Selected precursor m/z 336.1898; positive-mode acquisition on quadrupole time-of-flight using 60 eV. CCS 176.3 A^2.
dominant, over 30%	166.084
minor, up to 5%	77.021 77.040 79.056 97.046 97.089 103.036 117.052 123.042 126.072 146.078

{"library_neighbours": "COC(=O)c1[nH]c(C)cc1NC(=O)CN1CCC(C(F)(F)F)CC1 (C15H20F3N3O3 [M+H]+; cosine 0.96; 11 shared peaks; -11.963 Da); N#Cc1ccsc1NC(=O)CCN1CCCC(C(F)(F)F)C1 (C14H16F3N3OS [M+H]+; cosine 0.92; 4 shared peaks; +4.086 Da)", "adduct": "[M+H]+", "formula": "C15H24F3N3O2", "name": "2-(1-{2-[4-(trifluoromethyl)piperidin-1-yl]acetyl}piperidin-2-yl)acetamide", "smiles": "N1(CC(=O)N2CCCCC2CC(N)=O)CCC(C(F)(F)F)CC1"}
